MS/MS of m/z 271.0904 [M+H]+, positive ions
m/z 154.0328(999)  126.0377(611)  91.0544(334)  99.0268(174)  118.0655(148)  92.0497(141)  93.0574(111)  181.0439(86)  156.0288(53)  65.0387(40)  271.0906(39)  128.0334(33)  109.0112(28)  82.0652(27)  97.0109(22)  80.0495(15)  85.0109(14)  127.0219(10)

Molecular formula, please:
C15H14N2OS
Exercise: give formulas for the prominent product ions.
181.0439 C8H9N2OS+, 91.0544 C7H7+, 65.0387 C5H5+
Compute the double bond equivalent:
10
Functional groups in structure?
benzene ring; thiophene; pyrimidine
Assigned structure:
Cc1cccc(Oc2ncnc3sc(C)c(C)c23)c1
Which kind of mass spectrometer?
Bruker timsTOF Pro 2
CE:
40 eV
CCS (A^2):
164.2
